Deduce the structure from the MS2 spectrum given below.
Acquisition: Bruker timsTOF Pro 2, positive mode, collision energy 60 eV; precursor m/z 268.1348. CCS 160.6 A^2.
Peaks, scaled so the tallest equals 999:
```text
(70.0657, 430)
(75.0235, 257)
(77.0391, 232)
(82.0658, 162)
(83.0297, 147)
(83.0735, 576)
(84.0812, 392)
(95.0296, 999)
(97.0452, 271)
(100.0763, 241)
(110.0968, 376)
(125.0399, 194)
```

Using [M+H]+, the arithmetic 268.1348 - 1.0073 gives 267.1275 Da for M.
Tolerance 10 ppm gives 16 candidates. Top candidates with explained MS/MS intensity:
C14H18FNO3 +1.7 ppm, 100%
C8H19FN5O2P +5.6 ppm, 72%
C12H15F2N5 -7.6 ppm, 90%
Formula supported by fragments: C14H18FNO3, +1.7 ppm, RDBE 6.
Consistent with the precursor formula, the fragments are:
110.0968 C7H12N+, loss of C7H7FO3
95.0296 C6H4F+, loss of C8H15NO3
84.0812 C5H10N+, loss of C9H9FO3
83.0735 C5H9N+, loss of C9H10FO3
70.0657 C4H8N+, loss of C10H11FO3; pyrrolinium (proline/pyrrolidine immonium)
Annotated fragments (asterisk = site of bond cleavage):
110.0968 *CCCN1CCCC1*
95.0296 *c1ccc(F)cc1
84.0812 *CN1CCCC1*
83.0735 *CN1CCCC1*
With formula C14H18FNO3, the structure that explains the spectrum is O=C(O)C1CCCN1CCCOc1ccc(F)cc1.
